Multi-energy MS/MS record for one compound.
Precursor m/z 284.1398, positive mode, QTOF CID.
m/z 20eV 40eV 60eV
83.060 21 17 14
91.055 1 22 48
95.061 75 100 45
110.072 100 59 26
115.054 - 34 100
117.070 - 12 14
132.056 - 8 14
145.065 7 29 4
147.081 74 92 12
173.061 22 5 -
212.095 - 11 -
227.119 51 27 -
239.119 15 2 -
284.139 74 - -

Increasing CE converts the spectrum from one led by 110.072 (C5H8N3+) to one led by 115.054 (C9H7+).
Which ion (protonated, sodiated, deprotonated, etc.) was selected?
[M+H-NH3]+
Which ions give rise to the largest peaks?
239.119 C15H15N2O+, 173.061 C11H9O2+, 147.081 C10H11O+, 145.065 C10H9O+, 132.056 C7H6N3+, 117.070 C9H9+, 115.054 C9H7+, 110.072 C5H8N3+
Formula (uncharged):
C16H20N4O2
Can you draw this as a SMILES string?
COc1cccc2c1CCC2(N)C(=O)NCc1cnn(C)c1
